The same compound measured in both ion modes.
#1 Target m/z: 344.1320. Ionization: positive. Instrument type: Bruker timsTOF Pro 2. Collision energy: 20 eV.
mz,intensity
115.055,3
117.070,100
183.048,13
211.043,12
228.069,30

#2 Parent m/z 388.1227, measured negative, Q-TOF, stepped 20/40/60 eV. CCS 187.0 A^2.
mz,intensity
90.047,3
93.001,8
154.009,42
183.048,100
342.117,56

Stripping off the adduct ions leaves 343.1247 from 344.1320 as [M+H]+; 343.1245 from 388.1227 as [M+HCOO]-.
Formula: C19H21NO3S
Fragments: from the [M+H]+ precursor, 228.069 C10H14NO3S+; 211.043 C10H11O3S+; 183.048 C9H11O2S+; 117.070 C9H9+
Smiles: c12ccccc1CCC2NC(=O)Cc1cccc(S(=O)(=O)CC)c1
